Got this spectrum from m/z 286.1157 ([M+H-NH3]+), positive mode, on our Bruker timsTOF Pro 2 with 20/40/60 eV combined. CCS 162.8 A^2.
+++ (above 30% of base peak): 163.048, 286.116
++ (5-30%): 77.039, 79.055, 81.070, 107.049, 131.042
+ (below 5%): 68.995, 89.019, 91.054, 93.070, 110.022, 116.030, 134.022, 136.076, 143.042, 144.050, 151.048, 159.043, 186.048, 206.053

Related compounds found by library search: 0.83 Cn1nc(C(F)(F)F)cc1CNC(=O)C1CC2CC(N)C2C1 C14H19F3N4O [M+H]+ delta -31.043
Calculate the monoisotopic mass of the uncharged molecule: 302.1354
Possible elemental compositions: C13H17F3N4O (-1.6 ppm), C12H24F2O4S (-4.5 ppm), C11H23FO8 (-9.0 ppm); 36 CHNOPSFCl formulas within 10 ppm
So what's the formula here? C13H17F3N4O
Can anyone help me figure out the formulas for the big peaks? 186.048 C7H6F2N3O+; 163.048 C6H6F3N2+; 131.042 C5H5F2N2+; 107.049 C7H7O+; 81.070 C6H9+; 79.055 C6H7+; 77.039 C6H5+
Which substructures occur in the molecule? amide; primary amine; pyrazole; trifluoromethyl
In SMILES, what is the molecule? Cn1nc(C(F)(F)F)cc1CNC(=O)C1CC(N)C2CC12
